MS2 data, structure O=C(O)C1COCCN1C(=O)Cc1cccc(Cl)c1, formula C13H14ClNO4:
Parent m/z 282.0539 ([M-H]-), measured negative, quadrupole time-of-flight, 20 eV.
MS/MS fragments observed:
dominant at m/z 130.0510 [C5H8NO3-].
intermediate at m/z 238.0638 [C12H13ClNO2-] 150.9959 [C8H4ClO-] 125.0163 [C7H6Cl-].
minor at m/z 169.0062.
